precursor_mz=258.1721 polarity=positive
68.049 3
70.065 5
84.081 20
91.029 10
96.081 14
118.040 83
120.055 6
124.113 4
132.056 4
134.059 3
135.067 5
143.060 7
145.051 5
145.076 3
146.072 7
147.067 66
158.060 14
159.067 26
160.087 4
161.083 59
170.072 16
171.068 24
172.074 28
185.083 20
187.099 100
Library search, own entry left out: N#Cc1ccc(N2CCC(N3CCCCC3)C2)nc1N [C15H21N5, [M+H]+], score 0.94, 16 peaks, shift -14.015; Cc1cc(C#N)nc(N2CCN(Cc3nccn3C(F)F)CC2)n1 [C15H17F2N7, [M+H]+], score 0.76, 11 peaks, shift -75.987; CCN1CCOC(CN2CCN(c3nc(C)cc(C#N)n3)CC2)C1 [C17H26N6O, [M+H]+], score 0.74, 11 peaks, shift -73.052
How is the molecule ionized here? [M+H]+
How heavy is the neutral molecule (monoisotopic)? 257.1640
What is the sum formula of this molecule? C14H19N5
Identify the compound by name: 2-amino-6-{[1,3'-bipyrrolidin]-1'-yl}pyridine-3-carbonitrile
Structure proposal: N#Cc1ccc(N2CCC(N3CCCC3)C2)nc1N
Instrument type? Bruker timsTOF Pro 2
Energy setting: 40 eV
Collision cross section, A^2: 160.1
